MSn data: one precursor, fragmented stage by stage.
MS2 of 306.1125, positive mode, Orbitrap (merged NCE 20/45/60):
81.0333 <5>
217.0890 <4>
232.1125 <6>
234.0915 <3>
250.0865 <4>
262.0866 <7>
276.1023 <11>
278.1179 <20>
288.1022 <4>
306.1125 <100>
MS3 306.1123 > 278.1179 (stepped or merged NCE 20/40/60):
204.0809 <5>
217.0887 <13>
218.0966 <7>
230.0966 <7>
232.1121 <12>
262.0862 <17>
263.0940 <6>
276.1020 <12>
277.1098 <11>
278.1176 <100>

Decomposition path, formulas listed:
C19H16NO3+ -(CO)-> C18H16NO2+
What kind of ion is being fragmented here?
[M+H]+
Which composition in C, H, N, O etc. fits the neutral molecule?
C19H15NO3
Structure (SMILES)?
O=C(O)c1c2c(nc3ccccc13)C(=Cc1ccco1)CCC2
